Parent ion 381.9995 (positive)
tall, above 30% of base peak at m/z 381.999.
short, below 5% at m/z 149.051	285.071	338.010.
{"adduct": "[M+H]+", "formula": "C15H10BrF2N3O2", "precursor_ion": "C15H11BrF2N3O2+", "neutral_losses": "CO2 (carbon dioxide) to 338.010", "groups": "carboxylic acid; aniline nitrogen; benzene ring; imidazole; aryl fluoride; aryl bromide", "smiles": "c1(F)c(Nc2ccc(Br)cc2F)c(C(=O)O)cc2c1ncn2C", "instrument": "Orbitrap ID-X", "collision_energy": "NCE 20"}
